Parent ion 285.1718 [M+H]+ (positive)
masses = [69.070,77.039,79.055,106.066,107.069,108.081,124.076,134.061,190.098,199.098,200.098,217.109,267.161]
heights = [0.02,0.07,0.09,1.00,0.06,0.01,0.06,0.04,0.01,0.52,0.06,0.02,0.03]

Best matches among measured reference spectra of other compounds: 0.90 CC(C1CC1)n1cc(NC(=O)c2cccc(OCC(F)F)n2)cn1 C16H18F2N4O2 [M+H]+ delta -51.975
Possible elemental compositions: C16H20N4O (+2.9 ppm), C12H25FO6 (+3.5 ppm), C9H17FN10 (+8.3 ppm), C13H24N4OS (-9.0 ppm); 16 CHNOPSFCl formulas within 10 ppm
Deduce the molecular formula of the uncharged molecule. C16H20N4O
Q: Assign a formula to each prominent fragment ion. 199.098 C11H11N4+, 106.066 C7H8N+, 77.039 C6H5+
Top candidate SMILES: CCc1ccnc(C(=O)Nc2cnn(C(C)C3CC3)c2)c1
Instrument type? Bruker timsTOF Pro 2
Energy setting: 40 eV
Collision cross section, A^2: 176.5
